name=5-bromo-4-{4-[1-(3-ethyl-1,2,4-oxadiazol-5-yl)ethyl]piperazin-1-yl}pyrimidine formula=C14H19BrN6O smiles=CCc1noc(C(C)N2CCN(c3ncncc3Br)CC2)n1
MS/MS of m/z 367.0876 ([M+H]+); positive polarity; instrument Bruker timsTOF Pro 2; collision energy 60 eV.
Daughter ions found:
intense:
156.940 [C4H2BrN2+] / 172.971 / 199.982 [C6H7BrN3+] / 225.997 [C8H9BrN3+]
moderate:
120.056 [C6H6N3+] / 129.929 / 145.960 / 146.071 [C8H8N3+] / 146.955 / 158.955 [C4H4BrN2+] / 185.966 [C5H5BrN3+] / 197.967 [C6H5BrN3+]
CCS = 180.7
